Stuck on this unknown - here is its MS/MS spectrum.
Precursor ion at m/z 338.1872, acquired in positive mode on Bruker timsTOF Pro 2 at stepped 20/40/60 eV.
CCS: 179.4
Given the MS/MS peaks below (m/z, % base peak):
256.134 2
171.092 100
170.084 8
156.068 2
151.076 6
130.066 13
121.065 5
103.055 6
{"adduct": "[M+H]+", "formula": "C20H23N3O2", "name": "[(2,5-dimethoxyphenyl)methyl][(1-methyl-1H-imidazol-2-yl)(phenyl)methyl]amine", "smiles": "COc1ccc(OC)c(CNC(c2ccccc2)c2nccn2C)c1"}
